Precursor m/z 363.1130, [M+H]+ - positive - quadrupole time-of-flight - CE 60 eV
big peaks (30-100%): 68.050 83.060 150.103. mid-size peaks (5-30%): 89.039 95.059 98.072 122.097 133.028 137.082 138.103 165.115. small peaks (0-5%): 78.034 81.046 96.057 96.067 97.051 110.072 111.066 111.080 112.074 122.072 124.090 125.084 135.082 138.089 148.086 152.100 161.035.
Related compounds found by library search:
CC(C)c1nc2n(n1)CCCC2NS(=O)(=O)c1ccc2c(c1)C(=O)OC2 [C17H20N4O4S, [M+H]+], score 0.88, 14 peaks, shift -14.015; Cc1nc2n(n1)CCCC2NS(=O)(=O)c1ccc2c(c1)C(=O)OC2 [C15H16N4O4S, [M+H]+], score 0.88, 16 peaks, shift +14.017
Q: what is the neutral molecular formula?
C16H18N4O4S
Note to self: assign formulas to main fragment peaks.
150.103 C8H12N3+, 138.103 C7H12N3+, 137.082 C6H9N4+, 133.028 C8H5O2+, 98.072 C4H8N3+, 95.059 C5H7N2+, 89.039 C7H5+, 68.050 C4H6N+
Determine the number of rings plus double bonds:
10
Any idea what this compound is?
N-{2-ethyl-5H,6H,7H,8H-[1,2,4]triazolo[1,5-a]pyridin-8-yl}-3-oxo-1,3-dihydro-2-benzofuran-5-sulfonamide
Output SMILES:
C(C)c1nc2n(n1)CCCC2NS(=O)(=O)c1ccc2c(c1)C(=O)OC2
